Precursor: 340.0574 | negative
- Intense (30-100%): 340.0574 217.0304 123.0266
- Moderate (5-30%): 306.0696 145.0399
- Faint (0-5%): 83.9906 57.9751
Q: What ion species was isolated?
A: [M-H]-
Q: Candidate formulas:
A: C13H15ClF3NO4 (+1.5 ppm), C17H9F6N (+2.2 ppm), C17H15N3OS2 (-2.9 ppm), C15H6F3N7 (+2.9 ppm), C10H20N3O4PS2 (+4.1 ppm); 49 CHNOPSFCl formulas within 5 ppm
Q: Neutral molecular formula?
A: C17H15N3OS2
Q: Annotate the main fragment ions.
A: 217.0304 C10H7N3OS-, 123.0266 C7H7S-
Q: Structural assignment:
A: c1(C(=O)Nc2nnc(CSc3ccc(C)cc3)s2)ccccc1
Q: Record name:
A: N-(5-{[(4-methylphenyl)sulfanyl]methyl}-1,3,4-thiadiazol-2-yl)benzamide
Q: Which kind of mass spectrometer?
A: Orbitrap ID-X
Q: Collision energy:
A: stepped or merged NCE 20/30/60
